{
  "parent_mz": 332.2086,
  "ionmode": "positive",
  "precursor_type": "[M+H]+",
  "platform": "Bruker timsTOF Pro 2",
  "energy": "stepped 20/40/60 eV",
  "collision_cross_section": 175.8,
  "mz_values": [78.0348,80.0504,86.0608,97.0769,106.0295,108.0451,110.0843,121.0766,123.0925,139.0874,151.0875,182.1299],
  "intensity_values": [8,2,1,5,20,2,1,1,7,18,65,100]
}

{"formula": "C17H25N5O2", "rdbe": "8", "groups": "amide; tertiary amine; morpholine; pyrazole", "smiles": "Cc1n[nH]c(C)c1C1COCCN1Cc1ccc(C(=O)N(C)C)[nH]1"}
